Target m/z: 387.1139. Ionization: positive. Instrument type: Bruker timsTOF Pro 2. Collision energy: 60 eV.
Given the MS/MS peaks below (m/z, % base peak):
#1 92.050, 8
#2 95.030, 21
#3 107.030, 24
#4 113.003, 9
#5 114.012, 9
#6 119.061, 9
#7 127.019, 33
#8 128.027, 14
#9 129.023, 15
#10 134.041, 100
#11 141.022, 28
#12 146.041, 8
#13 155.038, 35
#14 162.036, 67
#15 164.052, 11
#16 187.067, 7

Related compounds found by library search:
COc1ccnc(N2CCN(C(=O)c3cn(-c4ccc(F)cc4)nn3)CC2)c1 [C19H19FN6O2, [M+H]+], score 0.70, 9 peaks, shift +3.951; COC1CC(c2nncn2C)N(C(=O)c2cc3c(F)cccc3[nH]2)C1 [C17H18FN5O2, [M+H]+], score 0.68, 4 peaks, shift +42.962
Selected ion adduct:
[M+H]+
Determine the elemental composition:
C18H16ClFN6O
Major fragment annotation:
95.030 C6H4F+
Total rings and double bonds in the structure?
13
Structure, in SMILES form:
O=C(c1cn(-c2ccc(F)cc2)nn1)N1CCN(c2ccncc2Cl)CC1
